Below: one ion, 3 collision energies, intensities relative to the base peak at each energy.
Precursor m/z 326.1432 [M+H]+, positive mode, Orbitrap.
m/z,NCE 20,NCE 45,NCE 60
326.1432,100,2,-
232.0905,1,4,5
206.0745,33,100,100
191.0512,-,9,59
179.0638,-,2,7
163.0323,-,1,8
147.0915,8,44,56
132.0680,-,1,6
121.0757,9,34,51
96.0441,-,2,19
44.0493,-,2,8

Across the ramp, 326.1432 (C17H20N5S+) is the base peak at the low end and 206.0745 (C10H12N3S+) at the high end.
- Elemental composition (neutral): C17H19N5S
- What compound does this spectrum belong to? 6-Ethyl-4-(4-(pyridin-2-yl)piperazin-1-yl)thieno[2,3-d]pyrimidine
- Structural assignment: CCc1cc2c(N3CCN(c4ccccn4)CC3)ncnc2s1
